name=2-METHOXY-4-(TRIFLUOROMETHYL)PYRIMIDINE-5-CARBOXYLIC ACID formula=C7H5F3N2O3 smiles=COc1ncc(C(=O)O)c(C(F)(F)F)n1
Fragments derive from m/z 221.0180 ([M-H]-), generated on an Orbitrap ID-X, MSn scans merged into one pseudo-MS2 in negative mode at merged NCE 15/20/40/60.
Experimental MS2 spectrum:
MAJOR, 30-100%: 41.998 177.028. MODERATE, 5-30%: 50.003 65.014 68.996 118.999 162.004. MINOR, 0-5%: 92.996 141.998.
